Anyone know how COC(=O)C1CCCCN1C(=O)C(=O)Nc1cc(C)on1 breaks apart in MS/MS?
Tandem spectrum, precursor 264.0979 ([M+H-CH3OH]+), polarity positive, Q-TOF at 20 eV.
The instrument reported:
84.081 999 C5H10N+
125.036 672 C5H5N2O2+
236.105 218 C11H14N3O3+
CCS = 152.6
